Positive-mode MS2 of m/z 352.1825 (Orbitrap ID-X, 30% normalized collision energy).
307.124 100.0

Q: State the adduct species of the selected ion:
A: [M+H]+
Q: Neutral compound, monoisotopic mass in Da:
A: 351.1747
Q: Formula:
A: C21H22FN3O
Q: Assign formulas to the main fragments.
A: 307.124 C19H16FN2O+
Q: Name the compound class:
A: Organoheterocyclic compounds > Indoles and derivatives > Carbazoles
Q: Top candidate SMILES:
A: c1(NC(=O)c2ccc(F)cc2)ccc2[nH]c3c(c2c1)CC(N(C)C)CC3
